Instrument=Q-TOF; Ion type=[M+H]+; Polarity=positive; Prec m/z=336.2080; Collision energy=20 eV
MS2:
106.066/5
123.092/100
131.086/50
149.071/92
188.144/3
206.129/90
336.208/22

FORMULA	C21H25N3O
SMILES	Cc1cccc(CNC(=O)N(C2CC2)C2CCCc3ccccc32)n1
